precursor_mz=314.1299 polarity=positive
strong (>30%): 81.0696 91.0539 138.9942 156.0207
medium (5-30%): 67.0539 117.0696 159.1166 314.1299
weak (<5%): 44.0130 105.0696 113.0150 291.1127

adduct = [M+H]+
neutral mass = 313.1233
formula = C19H20ClNO
groups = amide; benzene ring; aryl chloride
smiles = O=C(NCC1(c2ccccc2)CCCC1)c1ccc(Cl)cc1
instrument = Orbitrap ID-X
collision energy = NCE 30%
